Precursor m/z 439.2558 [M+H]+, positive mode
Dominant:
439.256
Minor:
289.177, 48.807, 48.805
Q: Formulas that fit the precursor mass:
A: C19H34ClF3N6 (-0.1 ppm), C22H30N8O2 (-1.5 ppm), C24H39ClN2OS (+3.1 ppm), C20H43N2O2PS2 (-4.2 ppm), C22H41ClFO3P (+4.4 ppm); 46 CHNOPSFCl formulas within 5 ppm
Q: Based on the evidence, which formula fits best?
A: C22H30N8O2
Q: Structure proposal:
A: COCCn1cnc2c(N3CC4CN(C(=O)c5cc(C(C)(C)C)[nH]n5)CC4C3)ncnc21
Q: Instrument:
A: Orbitrap ID-X
Q: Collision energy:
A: NCE 20
